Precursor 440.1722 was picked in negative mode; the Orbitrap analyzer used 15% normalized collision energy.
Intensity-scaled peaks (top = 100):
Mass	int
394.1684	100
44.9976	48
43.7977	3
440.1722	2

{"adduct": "[M+HCOO]-", "neutral_mass": "395.1758", "formula": "C21H22FN5O2", "fragments": "394.1684 C21H21FN5O2-", "smiles": "Cc1noc(-c2ccc(N3CCCC(C(=O)NCc4ccc(F)cc4)C3)nc2)n1"}
